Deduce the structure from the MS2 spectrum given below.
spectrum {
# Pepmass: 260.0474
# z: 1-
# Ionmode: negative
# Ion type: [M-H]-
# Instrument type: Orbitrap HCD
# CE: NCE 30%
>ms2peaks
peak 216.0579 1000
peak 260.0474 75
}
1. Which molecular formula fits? C14H12ClNO2
2. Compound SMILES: Cc1c(Cl)cccc1Nc1ccccc1C(=O)O
3. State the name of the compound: tolfenamic acid
